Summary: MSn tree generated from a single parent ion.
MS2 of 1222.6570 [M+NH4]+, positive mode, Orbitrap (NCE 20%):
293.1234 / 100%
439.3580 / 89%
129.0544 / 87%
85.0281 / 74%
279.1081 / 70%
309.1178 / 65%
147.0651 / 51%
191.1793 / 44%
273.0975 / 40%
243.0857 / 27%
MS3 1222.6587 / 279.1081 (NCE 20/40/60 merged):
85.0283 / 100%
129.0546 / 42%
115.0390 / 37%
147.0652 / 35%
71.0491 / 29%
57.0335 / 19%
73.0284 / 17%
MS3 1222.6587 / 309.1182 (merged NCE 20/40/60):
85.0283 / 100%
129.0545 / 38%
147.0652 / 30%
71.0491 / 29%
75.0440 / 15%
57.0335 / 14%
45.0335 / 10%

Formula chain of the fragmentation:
C59H100NO25+, minus C48H81NO17 gives C11H19O8+
C59H100NO25+, minus C47H79NO16 gives C12H21O9+
- Based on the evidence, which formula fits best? C59H96O25
- Class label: Terpene glycosides
- What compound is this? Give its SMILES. CC1OC(OC2C(CO)OC(OC(=O)C34CCC(C)(C)CC3C3=CCC5C6(C)CCC(OC7OCC(O)C(O)C7OC7OC(CO)C(O)C(O)C7OC7OC(C)C(O)C(O)C7O)C(C)(C)C6CCC5(C)C3(C)CC4)C(O)C2O)C(O)C(O)C1O
